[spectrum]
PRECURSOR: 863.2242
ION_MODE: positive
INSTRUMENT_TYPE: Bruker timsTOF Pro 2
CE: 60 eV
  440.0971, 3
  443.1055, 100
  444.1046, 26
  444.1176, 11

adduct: [2M+Na]+
formula: C20H21FN2O5S
smiles: O=C(NC1CCOc2ccccc21)c1ccc(F)c(S(=O)(=O)N2CCOCC2)c1
